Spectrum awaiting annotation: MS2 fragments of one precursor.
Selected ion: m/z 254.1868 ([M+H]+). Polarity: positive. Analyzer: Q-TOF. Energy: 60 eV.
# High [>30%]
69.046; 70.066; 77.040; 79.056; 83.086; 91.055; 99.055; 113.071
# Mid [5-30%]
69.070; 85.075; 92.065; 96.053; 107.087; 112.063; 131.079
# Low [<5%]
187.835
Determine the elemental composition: C13H23N3O2
Structure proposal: CNC(=O)NC1CN(C(=O)CC(C)(C)C2CC2)C1
Molecule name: 1-[1-(3-cyclopropyl-3-methylbutanoyl)azetidin-3-yl]-3-methylurea
